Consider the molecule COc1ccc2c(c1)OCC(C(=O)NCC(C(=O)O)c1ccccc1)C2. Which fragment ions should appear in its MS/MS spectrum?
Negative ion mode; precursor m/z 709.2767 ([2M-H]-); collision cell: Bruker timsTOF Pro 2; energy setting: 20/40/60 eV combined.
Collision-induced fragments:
148.052: 32
163.076: 366
176.072: 104
188.072: 42
206.082: 1000
354.134: 673
CCS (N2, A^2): 265.5
